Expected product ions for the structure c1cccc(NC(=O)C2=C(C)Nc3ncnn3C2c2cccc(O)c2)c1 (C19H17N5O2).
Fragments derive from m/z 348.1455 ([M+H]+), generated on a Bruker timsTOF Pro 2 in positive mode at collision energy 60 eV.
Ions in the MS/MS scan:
+++ 30-100% | 109.051,115.055 [C9H7+],143.050 [C10H7O+],171.045 [C11H7O2+]
++ 5-30% | 77.039 [C6H5+],85.051 [C2H5N4+],111.030,118.066 [C8H8N+],125.039 [C10H5+],153.034 [C11H5O+]
+ 0-5% | 89.039 [C7H5+],91.054 [C7H7+],127.054 [C10H7+],131.050,142.041 [C8H4N3+],170.061 [C11H8NO+]
CCS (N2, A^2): 187.9
